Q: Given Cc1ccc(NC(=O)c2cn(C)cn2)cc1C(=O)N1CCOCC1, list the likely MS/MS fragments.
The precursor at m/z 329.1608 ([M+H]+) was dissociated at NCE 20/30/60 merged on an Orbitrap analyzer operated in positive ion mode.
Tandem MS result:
- 81.0445 <3%> (C4H5N2+)
- 109.0397 <6%> (C5H5N2O+)
- 127.0500 <100%>
- 145.0758 <2%> (C9H9N2+)
- 185.0710 <5%> (C11H9N2O+)
- 214.0976 <4%> (C12H12N3O+)
- 242.0926 <93%> (C13H12N3O2+)
- 329.1615 <3%> (C17H21N4O3+)
